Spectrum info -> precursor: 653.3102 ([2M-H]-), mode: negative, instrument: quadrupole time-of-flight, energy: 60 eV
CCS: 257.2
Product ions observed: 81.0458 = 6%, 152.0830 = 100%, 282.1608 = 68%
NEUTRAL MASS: 327.1583
FORMULA: C18H21N3O3
FRAGMENTS: 282.1608 C17H20N3O-; 152.0830 C7H10N3O-; 81.0458 C4H5N2-
RDBE: 10
SMILES: Cn1nccc1C(NC(=O)CC1CCc2ccccc2C1)C(=O)O
